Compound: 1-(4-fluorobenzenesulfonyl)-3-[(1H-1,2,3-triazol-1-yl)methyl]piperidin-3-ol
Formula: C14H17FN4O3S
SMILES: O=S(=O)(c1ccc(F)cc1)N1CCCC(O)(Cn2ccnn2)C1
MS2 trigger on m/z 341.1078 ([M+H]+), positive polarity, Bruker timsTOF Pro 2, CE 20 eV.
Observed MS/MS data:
low abundance (below 5%): [94.0653 [C6H8N+]	242.0636	70.0399 [C2H4N3+]	72.0445	154.1114	202.0335 [C8H9FNO2S+]]
less abundant (5-30%): [323.0976 [C14H16FN4O2S+]	158.9916 [C6H4FO2S+]	272.0762 [C12H15FNO3S+]	96.0808 [C6H10N+]	256.0635]
abundant (above 30% of base peak): [341.1083 [C14H18FN4O3S+]	254.0649 [C12H13FNO2S+]]
Ion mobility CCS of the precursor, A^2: 174.4
